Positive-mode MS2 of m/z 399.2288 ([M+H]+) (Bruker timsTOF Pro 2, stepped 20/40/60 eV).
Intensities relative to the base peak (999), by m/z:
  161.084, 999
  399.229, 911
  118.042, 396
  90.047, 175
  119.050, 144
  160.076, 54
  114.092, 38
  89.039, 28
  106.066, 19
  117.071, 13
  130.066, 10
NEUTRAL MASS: 398.2206
PRECURSOR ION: C23H31N2O4+
FORMULA: C23H30N2O4
RDBE: 10
SMILES: COc1ccc(OCCNC(=O)c2ccc(CN3CC(C)OC(C)C3)cc2)cc1
NAME: 4-[(2,6-dimethylmorpholin-4-yl)methyl]-N-[2-(4-methoxyphenoxy)ethyl]benzamide
